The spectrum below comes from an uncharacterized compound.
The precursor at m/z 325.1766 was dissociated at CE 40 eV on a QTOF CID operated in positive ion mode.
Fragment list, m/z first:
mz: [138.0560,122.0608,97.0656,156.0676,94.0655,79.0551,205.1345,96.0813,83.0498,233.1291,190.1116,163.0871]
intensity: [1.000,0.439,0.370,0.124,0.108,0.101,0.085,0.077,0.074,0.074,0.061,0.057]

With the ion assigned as [M+H]+, the free molecule has mass 325.1766 - 1.0073 = 324.1693.
A 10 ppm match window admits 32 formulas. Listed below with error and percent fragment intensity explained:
C17H20N6O -1.7 ppm, 56%
C16H24N2O5 +2.5 ppm, 95%
C14H21FN6O2 -5.2 ppm, 95%
C15H25N4O2P -6.8 ppm, 95%
C16H25ClN4O -7.3 ppm, 95%
Fragment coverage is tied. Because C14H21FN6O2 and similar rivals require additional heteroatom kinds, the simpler C16H24N2O5 is chosen (+2.5 ppm; RDBE 6).
Top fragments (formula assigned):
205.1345 C12H17N2O+, loss of C4H8O4
156.0676 C7H10NO3+, loss of C9H15NO2
138.0560 C7H8NO2+, loss of C9H17NO3
122.0608 C7H8NO+, loss of C9H17NO4
97.0656 C6H9O+, loss of C10H16N2O4
96.0813 C6H10N+, loss of C10H15NO5
94.0655 C6H8N+, loss of C10H17NO5
83.0498 C5H7O+, loss of C11H18N2O4
79.0551 C6H7+, loss of C10H18N2O5
Suggested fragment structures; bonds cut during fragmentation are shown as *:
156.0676 *NC1(C(=O)O)CC(O*)C1(C)C
138.0560 *C(=O)c1cc(C(C)C)on1
97.0656 *C(OCC)C(*)(C)C
Annotation: C1(C)(C)C(OCC)CC1(NC(=O)c1cc(C(C)C)on1)C(=O)O, C16H24N2O5
